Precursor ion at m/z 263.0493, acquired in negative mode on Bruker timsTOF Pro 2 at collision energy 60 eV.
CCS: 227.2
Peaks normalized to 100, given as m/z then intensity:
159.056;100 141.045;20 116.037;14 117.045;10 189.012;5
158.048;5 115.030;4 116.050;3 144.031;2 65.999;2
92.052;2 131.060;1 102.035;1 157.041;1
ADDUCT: [M-H]-
FORMULA: C12H12N2O3S
SMILES: CC(SCc1nc2ccccc2c(=O)[nH]1)C(=O)O
